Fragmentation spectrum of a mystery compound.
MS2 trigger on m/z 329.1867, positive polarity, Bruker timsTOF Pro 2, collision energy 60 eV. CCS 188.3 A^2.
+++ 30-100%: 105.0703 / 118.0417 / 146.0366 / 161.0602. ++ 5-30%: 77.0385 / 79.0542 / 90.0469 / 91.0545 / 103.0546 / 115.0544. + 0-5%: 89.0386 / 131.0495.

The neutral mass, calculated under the [M+H]+ assumption, is 329.1867 - 1.0073 = 328.1794 Da.
Against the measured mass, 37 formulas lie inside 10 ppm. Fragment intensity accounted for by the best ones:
C19H24N2O3 +2.2 ppm, 100%
C13H25N6O2P +5.4 ppm, 100%
C12H21FN8O2 +6.9 ppm, 100%
Parsimony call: C19H24N2O3 (+2.2 ppm, RDBE 9) beats C13H25N6O2P, which covers the fragments equally but needs more heteroatom kinds.
Fragment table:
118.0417 C8H6O+, loss of C11H19N2O2
105.0703 C8H9+, loss of C11H16N2O3
103.0546 C8H7+, loss of C11H18N2O3
79.0542 C6H7+, loss of C13H18N2O3
77.0385 C6H5+, loss of C13H20N2O3; phenyl
These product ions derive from COc1ccccc1C=Cc1nnc(C2CCOC2C(C)(C)C)o1, molecular formula C19H24N2O3.
